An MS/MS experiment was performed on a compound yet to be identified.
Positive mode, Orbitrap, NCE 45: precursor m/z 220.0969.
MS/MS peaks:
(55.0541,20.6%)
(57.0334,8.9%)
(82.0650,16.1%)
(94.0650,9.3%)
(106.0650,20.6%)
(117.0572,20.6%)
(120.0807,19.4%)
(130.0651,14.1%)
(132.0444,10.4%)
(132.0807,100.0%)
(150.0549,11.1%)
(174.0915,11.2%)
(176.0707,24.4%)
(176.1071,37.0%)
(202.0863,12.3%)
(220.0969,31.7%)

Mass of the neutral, [M+H]+ basis: 220.0969 - 1.0073 = 219.0896 Da
For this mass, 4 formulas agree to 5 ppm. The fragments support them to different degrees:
C12H13NO3 +0.4 ppm, 100%
C10H15F2NS +1.4 ppm, 26%
C7H14ClN5O +4.3 ppm, 24%
C9H14FNO4 -4.9 ppm, 16%
Result: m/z 176.1071 explained (C11H14NO+, C12H13NO3); not explained (C10H15F2NS).
best_formula=C12H13NO3 ppm_error=+0.4 rdbe=7
Taking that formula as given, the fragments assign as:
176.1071 C11H14NO+, loss of carbon dioxide (CO2)
176.0707 C10H10NO2+, loss of C2H4O
132.0807 C9H10N+, loss of C3H4O3
130.0651 C9H8N+, loss of C3H6O3
120.0807 C8H10N+, loss of C4H4O3
117.0572 C8H7N+, loss of C4H7O3
106.0650 C7H8N+, loss of C5H6O3
82.0650 C5H8N+, loss of C7H6O3
55.0541 C4H7+, loss of C8H7NO3
These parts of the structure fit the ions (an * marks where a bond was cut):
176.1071 *c1ccc(N2CCCCC2=O)cc1
176.0707 *CCCN(*)c1ccc(C(=O)O)cc1
55.0541 *CCCC*
Structure: O=C(O)c1ccc(N2CCCCC2=O)cc1 (C12H13NO3).
